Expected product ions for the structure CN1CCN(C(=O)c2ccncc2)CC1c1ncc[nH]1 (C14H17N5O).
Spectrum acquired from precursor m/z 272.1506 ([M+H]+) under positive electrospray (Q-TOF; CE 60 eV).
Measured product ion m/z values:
174.1029: 17 (C10H12N3+)
106.0292: 33 (C6H4NO+)
98.0843: 57 (C5H10N2+)
97.0764: 16 (C5H9N2+)
83.0605: 24 (C4H7N2+)
82.0529: 3 (C4H6N2+)
78.0341: 100 (C5H4N+)
70.0659: 2 (C4H8N+)
69.0451: 17 (C3H5N2+)
Ion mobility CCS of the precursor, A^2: 161.5
